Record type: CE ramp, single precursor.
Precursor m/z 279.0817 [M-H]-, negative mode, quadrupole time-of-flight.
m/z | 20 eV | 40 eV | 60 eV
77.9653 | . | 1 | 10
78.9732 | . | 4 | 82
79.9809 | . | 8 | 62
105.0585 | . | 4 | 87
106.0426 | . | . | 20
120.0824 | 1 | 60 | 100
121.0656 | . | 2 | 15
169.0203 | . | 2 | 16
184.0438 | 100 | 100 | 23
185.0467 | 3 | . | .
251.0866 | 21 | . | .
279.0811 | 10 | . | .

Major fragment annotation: 251.0866 C12H15N2O2S-; 184.0438 C8H10NO2S-; 169.0203 C7H7NO2S-; 79.9809 H2NO2S-; 78.9732 HNO2S-. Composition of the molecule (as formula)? C13H16N2O3S. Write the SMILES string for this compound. CCc1cccc(S(=O)(=O)NCCc2cnoc2)c1.
